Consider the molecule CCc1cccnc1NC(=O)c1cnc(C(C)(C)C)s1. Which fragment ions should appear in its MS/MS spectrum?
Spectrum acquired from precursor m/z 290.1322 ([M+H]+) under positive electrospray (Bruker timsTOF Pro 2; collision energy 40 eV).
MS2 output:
m/e: 77.039 78.034 79.054 83.990 86.006 106.066 124.076 127.046 131.061 140.054 142.050 142.069 149.071 168.049 170.045 179.064 189.049 272.122 290.133
Intensity: 6 14 8 71 4 100 4 4 4 99 6 11 10 54 3 3 3 7 2
ion: [C6H5+] [C5H4N+] - [C3H2NS+] [C3H4NS+] [C7H8N+] - [C6H9NS+] [C8H7N2+] [C7H10NS+] - [C7H12NS+] [C8H9N2O+] [C8H10NOS+] - - - [C15H18N3S+] [C15H20N3OS+]
CCS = 172.1
